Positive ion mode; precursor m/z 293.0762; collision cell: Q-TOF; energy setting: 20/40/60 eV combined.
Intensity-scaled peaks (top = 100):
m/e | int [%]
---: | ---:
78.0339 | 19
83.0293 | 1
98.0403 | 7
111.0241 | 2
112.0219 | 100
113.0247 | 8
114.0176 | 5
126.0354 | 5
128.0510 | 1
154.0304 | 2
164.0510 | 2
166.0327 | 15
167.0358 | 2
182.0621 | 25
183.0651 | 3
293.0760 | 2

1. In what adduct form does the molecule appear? [M+H]+
2. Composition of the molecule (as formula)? C14H13FN2O2S
3. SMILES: O=C(CCSc1ccccn1)Nc1cc(F)ccc1O
